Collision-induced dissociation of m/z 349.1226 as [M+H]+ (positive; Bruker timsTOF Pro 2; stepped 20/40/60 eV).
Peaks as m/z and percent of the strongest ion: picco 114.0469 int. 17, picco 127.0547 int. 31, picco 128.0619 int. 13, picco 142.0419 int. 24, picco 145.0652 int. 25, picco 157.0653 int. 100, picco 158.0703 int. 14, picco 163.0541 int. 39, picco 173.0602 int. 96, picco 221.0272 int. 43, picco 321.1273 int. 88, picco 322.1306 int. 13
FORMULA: C17H20N2O4S
SMILES: CCC1C(=O)NCCN1S(=O)(=O)c1ccc(OC)c2ccccc12
NAME: 3-ethyl-4-[(4-methoxynaphthalen-1-yl)sulfonyl]piperazin-2-one
